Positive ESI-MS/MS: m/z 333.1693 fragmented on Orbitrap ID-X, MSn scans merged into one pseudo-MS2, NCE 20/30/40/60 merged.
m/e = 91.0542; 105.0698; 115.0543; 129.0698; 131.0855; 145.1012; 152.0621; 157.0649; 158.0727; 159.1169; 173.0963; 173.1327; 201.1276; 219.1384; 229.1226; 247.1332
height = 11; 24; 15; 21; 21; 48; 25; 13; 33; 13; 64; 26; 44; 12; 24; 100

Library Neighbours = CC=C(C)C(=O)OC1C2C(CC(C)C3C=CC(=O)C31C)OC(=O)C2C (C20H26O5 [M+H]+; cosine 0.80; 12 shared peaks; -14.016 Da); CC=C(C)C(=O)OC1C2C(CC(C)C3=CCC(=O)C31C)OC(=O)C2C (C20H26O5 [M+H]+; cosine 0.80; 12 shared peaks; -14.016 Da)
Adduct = [M+H]+
Neutral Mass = 332.1624
Candidate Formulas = C19H24O5 (-1.1 ppm), C15H20F4N4 (-1.2 ppm), C12H24N6O3S (-3.1 ppm); 23 CHNOPSFCl formulas within 5 ppm
Formula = C19H24O5
Fragments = 247.1332 C15H19O3+, 173.0963 C12H13O+, 145.1012 C11H13+
Rdbe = 8
Np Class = Terpenoids / Sesquiterpenoids / Pseudoguaiane sesquiterpenoids
Groups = ester, lactone, ketone
Smiles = C=C(C)C(=O)OC1C2C(CC(C)C3C=CC(=O)C31C)OC(=O)C2C
Name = Arnicolide D
Main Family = Asteraceae
